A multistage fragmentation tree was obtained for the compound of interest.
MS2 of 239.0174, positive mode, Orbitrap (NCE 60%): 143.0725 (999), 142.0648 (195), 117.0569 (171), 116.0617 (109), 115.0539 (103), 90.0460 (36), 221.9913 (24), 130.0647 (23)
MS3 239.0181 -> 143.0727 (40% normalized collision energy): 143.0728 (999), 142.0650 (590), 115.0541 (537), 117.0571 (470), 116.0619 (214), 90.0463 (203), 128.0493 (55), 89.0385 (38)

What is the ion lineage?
C10H12BrN2+ -(BrH3N)-> C10H9N+
ADDUCT: [M+H]+
FORMULA: C10H11BrN2
CLASS: Organoheterocyclic compounds > Indoles and derivatives
NP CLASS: Alkaloids; Tryptophan alkaloids
NAME: 2-(6-bromo-1H-indol-3-yl)ethanamine
SMILES: NCCc1c[nH]c2cc(Br)ccc12
